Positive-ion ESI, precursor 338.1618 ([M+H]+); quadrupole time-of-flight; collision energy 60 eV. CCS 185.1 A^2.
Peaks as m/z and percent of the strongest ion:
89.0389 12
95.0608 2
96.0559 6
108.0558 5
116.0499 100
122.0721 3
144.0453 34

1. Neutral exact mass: 337.1539
2. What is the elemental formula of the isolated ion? C18H20N5O2+
3. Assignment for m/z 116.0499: C8H6N+
4. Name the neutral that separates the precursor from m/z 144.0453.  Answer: C9H14N4O
5. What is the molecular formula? C18H19N5O2
6. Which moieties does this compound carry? amide; aniline nitrogen; benzene ring; indole; pyrimidine
7. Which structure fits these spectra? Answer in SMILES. O=C(NC1CCOCC1Nc1ccncn1)c1cccc2[nH]ccc12
